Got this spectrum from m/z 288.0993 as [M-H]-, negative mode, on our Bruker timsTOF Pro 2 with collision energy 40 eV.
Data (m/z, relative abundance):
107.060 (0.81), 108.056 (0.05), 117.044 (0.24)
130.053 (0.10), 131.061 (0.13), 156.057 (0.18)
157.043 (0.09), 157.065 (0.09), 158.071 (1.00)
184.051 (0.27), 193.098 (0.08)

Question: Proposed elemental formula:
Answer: C14H15N3O4
Question: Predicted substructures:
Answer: carboxylic acid, amide, benzene ring, pyrazole
Question: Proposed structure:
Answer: CCOCC(=O)Nc1cccc(-n2ccc(C(=O)O)n2)c1
Question: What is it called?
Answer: 1-[3-(2-ethoxyacetamido)phenyl]-1H-pyrazole-3-carboxylic acid
